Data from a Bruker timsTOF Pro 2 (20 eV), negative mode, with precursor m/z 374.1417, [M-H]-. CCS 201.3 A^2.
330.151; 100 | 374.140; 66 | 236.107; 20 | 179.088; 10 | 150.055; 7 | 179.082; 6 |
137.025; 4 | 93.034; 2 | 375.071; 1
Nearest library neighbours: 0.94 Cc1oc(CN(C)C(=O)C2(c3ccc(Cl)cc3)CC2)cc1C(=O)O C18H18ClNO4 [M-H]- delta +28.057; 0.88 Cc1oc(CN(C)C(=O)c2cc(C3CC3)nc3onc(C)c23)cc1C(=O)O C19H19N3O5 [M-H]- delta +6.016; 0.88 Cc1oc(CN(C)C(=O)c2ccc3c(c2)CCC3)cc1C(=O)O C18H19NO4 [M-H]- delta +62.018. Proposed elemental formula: C20H22FNO5. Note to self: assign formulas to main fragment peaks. 330.151 C19H21FNO3-; 179.088 C11H12FO-; 150.055 C8H8NO2-. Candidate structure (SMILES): Cc1oc(CN(C)C(=O)C2(c3ccc(F)cc3)CCOCC2)cc1C(=O)O.
